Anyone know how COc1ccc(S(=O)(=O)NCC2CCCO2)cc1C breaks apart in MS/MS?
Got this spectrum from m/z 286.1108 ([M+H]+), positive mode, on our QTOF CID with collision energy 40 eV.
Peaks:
strong (>30%): 84.0812 [C5H10N+] 91.0548 [C7H7+]
medium (5-30%): 67.0552 [C5H7+] 77.0386 [C6H5+] 106.0423 [C7H6O+] 121.0652 [C8H9O+] 137.0607
weak (<5%): 185.0270 [C8H9O3S+]
CCS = 168.5
